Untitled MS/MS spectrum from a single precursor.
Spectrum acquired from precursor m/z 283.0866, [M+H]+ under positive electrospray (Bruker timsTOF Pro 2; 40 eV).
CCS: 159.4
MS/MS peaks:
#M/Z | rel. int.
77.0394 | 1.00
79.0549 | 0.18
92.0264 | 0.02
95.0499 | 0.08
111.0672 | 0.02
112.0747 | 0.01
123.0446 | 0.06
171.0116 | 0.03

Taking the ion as [M+H]+, the neutral mass is 283.0866 - 1.0073 = 282.0793 Da.
36 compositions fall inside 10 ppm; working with C11H14N4O3S (+2.3 ppm; RDBE 7).
Breaking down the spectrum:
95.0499 C6H7O+, loss of C5H8N4O2S
79.0549 C6H7+, loss of C5H8N4O3S
77.0394 C6H5+, loss of C5H10N4O3S; phenyl
Fragment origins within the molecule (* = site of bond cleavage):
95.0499 *Oc1ccccc1*
79.0549 *c1ccccc1*
77.0394 *c1ccccc1*
Best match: N-(3-ethyl-1H-1,2,4-triazol-5-yl)-2-methoxybenzene-1-sulfonamide (C11H14N4O3S), SMILES CCc1n[nH]c(NS(=O)(=O)c2ccccc2OC)n1
